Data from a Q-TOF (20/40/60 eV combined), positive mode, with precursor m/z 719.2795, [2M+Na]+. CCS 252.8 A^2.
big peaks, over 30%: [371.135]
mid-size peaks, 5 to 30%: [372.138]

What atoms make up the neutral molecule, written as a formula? C17H16N8O. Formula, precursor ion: C34H32N16NaO2+. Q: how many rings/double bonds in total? 14.
